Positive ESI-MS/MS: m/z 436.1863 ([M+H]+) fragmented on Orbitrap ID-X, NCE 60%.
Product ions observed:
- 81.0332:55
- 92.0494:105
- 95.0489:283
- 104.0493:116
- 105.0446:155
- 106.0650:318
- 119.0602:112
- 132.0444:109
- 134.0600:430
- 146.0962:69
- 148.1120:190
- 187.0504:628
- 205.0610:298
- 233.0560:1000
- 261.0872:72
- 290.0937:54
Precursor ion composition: C24H26N3O5+. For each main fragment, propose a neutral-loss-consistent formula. 233.0560 C11H9N2O4+, 205.0610 C10H9N2O3+, 187.0504 C10H7N2O2+, 148.1120 C10H14N+, 134.0600 C8H8NO+, 132.0444 C8H6NO+, 106.0650 C7H8N+, 104.0493 C7H6N+. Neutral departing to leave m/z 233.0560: C13H17NO. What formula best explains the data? C24H25N3O5. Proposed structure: CCOC(=O)c1nn(-c2ccccc2)c(=O)cc1OCC(=O)Nc1ccc(C(C)C)cc1.
